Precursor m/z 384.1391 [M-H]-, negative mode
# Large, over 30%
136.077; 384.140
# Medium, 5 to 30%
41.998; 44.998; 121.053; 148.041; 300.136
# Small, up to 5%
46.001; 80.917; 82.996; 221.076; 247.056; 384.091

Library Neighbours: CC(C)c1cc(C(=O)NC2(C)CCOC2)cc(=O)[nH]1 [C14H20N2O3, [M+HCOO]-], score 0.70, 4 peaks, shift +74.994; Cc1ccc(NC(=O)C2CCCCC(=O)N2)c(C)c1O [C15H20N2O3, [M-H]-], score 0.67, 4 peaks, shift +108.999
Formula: C20H23N3O3S
Fragments: 300.136 C16H18N3O3-; 148.041 C8H6NO2-; 136.077 C8H10NO-; 121.053 C7H7NO-; 41.998 CNO-
Diagnostic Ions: 41.998 = cyanate
Smiles: COc1ccc(C)cc1NC(=O)N1CC2CC(NC(=O)c3cccs3)C1C2
Instrument: Orbitrap ID-X
Collision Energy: NCE 20%
